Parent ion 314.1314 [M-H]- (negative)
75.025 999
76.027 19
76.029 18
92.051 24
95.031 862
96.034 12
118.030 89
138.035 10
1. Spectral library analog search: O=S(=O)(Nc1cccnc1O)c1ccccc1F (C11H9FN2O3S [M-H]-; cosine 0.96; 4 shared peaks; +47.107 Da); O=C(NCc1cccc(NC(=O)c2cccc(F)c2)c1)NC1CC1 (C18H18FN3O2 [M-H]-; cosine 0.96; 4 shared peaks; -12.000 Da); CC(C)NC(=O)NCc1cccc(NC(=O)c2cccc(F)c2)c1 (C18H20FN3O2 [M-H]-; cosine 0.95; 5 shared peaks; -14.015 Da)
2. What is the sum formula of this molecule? C17H18FN3O2
3. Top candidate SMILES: O=C(NCC)NCc1cccc(NC(=O)c2cccc(F)c2)c1
4. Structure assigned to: N-(3-{[(ethylcarbamoyl)amino]methyl}phenyl)-3-fluorobenzamide
5. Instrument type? Bruker timsTOF Pro 2
6. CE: 60 eV
7. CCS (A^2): 176.8
